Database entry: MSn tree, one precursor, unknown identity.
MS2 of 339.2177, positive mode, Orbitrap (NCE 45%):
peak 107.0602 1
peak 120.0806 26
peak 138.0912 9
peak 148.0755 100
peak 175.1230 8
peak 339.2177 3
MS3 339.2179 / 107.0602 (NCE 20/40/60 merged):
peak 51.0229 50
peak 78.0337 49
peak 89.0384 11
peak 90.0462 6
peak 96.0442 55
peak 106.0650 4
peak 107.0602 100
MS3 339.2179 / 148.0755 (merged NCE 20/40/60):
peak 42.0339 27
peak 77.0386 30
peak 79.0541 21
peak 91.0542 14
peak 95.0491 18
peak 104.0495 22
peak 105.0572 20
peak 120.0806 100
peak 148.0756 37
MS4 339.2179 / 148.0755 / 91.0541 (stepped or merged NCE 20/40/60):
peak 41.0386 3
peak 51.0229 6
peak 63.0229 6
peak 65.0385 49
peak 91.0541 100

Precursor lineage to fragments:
C20H27N4O+, minus C14H20N2O gives C6H7N2+
C20H27N4O+, minus C11H17N3 gives C9H10NO+, minus C2H3NO gives C7H7+
Question: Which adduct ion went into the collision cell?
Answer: [M+H]+
Question: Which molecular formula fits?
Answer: C20H26N4O
Question: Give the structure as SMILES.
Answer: CN(C)c1cccc(C(=O)NCC2CCN(c3ccccn3)CC2)c1
